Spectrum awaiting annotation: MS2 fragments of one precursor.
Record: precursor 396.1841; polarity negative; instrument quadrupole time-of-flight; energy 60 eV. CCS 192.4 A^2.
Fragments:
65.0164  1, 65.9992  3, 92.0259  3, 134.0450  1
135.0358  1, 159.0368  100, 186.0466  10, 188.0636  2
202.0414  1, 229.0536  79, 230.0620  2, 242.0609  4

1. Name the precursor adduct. [M-H]-
2. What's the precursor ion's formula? C21H23FN5O2-
3. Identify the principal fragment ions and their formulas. 229.0536 C11H6FN4O-
4. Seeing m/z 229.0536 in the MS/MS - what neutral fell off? C10H17NO
5. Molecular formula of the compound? C21H24FN5O2
6. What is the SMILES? CC(C(=O)NC1CCCCCC1)n1cnc2c(cnn2-c2ccc(F)cc2)c1=O
7. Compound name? N-cycloheptyl-2-[1-(4-fluorophenyl)-4-oxo-1H,4H,5H-pyrazolo[3,4-d]pyrimidin-5-yl]propanamide
